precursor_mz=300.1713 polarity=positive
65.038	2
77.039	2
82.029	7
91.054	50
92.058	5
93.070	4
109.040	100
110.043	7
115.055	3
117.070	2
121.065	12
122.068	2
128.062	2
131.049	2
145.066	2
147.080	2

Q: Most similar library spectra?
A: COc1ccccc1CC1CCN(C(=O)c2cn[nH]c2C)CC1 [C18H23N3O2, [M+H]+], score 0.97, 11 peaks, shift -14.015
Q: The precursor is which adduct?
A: [M+H]+
Q: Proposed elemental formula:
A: C17H21N3O2
Q: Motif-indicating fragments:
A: 91.054 = benzyl/tropylium
Q: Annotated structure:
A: c1cccc(OC)c1CC1CCCN1C(=O)c1cn[nH]c1C
Q: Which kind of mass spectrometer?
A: Bruker timsTOF Pro 2
Q: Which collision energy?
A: 60 eV
Q: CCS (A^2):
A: 168.9
